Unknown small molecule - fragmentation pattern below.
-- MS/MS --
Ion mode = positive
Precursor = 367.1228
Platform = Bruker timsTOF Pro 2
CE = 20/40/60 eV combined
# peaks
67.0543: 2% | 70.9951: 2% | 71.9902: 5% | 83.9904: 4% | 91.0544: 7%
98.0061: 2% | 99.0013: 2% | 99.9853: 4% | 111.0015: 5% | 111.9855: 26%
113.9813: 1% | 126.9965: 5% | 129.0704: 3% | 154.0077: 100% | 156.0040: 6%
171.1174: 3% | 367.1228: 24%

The [M+H]+ assignment implies a neutral mass of 367.1228 - 1.0073 = 366.1155 Da.
Elemental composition C19H18N4O2S (+1.3 ppm, RDBE 13), picked from 124 formulas within 10 ppm.
Reading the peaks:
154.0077 C5H4N3OS+, loss of C14H15NO
91.0544 C7H7+, loss of C12H12N4O2S; benzyl/tropylium
83.9904 C3H2NS+, loss of C16H17N3O2
Q: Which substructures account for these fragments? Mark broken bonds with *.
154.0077 *c1nnc(-c2cscn2)o1
91.0544 *C(*)c1ccccc1
83.9904 *c1cscn1
Compound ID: rac-N-[(1R,2R,4R,5R)-5-phenylbicyclo[2.2.1]heptan-2-yl]-5-(1,3-thiazol-4-yl)-1,3,4-oxadiazole-2-carboxamide; molecular formula C19H18N4O2S; SMILES O=C(NC1CC2CC1CC2c1ccccc1)c1nnc(-c2cscn2)o1
